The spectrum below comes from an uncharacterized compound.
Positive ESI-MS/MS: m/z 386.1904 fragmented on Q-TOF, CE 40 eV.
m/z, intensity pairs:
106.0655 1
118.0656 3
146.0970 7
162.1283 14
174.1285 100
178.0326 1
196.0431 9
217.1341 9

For [M+H]+ the neutral molecule weighs 386.1904 - 1.0073 = 385.1831.
Accurate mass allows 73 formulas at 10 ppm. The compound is C21H27N3O2S (+1.9 ppm, 10 rings plus double bonds).
The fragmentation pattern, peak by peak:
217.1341 C13H17N2O+, loss of C8H11NOS
196.0431 C9H10NO2S+, loss of C12H18N2
174.1285 C12H16N+, loss of C9H12N2O2S
162.1283 C11H16N+, loss of C10H12N2O2S
146.0970 C10H12N+, loss of C11H16N2O2S
Bond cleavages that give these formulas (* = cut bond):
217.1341 *C(=O)NCc1ccccc1N1CCCCC1
196.0431 *C(=O)N1CCOC(c2ccsc2)C1
174.1285 *Cc1ccccc1N1CCCCC1
162.1283 *c1ccccc1N1CCCCC1
Spectrum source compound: O=C(NCc1ccccc1N1CCCCC1)N1CCOC(c2ccsc2)C1, C21H27N3O2S.
